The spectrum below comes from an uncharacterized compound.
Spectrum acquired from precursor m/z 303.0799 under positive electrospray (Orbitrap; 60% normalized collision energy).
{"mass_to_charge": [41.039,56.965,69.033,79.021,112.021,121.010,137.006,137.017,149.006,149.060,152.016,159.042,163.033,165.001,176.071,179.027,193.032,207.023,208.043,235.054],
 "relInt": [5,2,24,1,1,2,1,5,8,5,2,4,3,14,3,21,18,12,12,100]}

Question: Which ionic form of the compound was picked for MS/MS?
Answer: [M+H]+
Question: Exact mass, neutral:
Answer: 302.0725
Question: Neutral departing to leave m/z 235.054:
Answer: C4H4O
Question: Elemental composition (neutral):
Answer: C15H14N2O3S
Question: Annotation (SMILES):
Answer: O=C(Nc1nc(-c2ccc3c(c2)OCCO3)cs1)C1CC1
